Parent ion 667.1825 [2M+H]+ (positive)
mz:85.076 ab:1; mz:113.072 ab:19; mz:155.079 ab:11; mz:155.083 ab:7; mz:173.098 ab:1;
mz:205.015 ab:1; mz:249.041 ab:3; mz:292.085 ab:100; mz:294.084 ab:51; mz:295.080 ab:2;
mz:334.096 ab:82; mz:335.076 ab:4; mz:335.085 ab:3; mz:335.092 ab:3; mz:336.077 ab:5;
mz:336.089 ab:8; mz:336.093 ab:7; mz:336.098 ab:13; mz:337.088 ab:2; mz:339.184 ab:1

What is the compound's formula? C16H16ClN3O3. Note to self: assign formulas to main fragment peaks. 334.096 C16H17ClN3O3+; 292.085 C14H15ClN3O2+; 155.083 C7H11N2O2+; 113.072 C5H9N2O+. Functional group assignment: amide; benzene ring; piperazine; aryl chloride. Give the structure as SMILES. c1(-c2cc(C(=O)N3CCN(C(C)=O)CC3)no2)cccc(Cl)c1. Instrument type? Bruker timsTOF Pro 2. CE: 40 eV. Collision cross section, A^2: 253.2.
